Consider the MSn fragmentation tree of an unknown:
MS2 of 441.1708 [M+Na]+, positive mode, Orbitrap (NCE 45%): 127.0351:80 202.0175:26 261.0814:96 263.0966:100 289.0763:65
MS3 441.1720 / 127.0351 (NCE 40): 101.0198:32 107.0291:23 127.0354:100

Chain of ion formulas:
C21H24F2N4NaO3+, minus C14H19N4NaO3 gives C7H5F2+
Question: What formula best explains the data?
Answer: C21H24F2N4O3
Question: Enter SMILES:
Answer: O=C(NCc1noc2c1CCCC2)NC1CCCN(Cc2ccc(F)cc2F)C1=O
